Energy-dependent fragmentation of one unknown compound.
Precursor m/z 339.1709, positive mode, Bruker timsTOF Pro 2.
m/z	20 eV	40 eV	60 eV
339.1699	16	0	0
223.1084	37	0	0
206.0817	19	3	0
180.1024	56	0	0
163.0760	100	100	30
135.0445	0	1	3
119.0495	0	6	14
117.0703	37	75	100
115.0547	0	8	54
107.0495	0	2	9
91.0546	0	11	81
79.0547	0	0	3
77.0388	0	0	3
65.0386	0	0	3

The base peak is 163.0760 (C10H11O2+) when the collision energy is low and 117.0703 (C9H9+) when it is high.
Q: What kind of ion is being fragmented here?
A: [M+H]+
Q: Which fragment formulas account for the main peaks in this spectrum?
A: 223.1084 C11H15N2O3+; 206.0817 C11H12NO3+; 180.1024 C10H14NO2+; 163.0760 C10H11O2+; 119.0495 C8H7O+; 117.0703 C9H9+; 115.0547 C9H7+; 91.0546 C7H7+
Q: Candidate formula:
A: C20H22N2O3
Q: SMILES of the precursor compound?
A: O=C(NCCc1ccc2c(c1)OCCO2)NC1CCc2ccccc21
